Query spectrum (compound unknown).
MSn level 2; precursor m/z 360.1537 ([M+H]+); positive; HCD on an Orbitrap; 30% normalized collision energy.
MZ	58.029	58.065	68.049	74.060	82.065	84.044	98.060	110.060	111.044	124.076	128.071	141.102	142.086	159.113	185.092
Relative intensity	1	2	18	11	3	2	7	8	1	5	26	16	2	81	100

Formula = C16H20F3N3O3
Smiles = CNC(=O)CC1CN(C(=O)NCc2cccc(C(F)(F)F)c2)CC1O
